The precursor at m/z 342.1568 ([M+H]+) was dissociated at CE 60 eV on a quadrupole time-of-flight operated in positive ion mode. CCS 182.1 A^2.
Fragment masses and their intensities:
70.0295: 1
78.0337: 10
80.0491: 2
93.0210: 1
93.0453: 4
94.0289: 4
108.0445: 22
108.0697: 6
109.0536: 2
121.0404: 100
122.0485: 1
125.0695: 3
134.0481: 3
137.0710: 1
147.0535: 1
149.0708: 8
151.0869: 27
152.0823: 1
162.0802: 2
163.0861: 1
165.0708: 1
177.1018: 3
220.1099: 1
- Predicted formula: C17H19N5O3
- Resolved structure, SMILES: COc1ccnc(N2CCN(C(=O)C(=O)Nc3cccnc3)CC2)c1
